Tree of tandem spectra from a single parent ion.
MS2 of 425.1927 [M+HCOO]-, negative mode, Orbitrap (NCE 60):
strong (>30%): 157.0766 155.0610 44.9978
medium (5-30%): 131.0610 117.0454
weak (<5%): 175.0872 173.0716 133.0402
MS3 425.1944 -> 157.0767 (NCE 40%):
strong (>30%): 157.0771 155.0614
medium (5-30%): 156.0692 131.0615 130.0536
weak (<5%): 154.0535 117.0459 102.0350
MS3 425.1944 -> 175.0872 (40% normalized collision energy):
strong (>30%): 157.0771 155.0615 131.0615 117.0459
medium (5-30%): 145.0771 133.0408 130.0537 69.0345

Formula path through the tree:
C21H25N6O4- -(C11H16N4O4)-> C10H9N2-
C21H25N6O4- -(C11H14N4O3)-> C10H11N2O-
Molecular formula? C20H24N6O2. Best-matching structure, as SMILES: O=C(Nc1ccccc1N1CCCC1=O)NC1CCCN(c2ncccn2)C1.
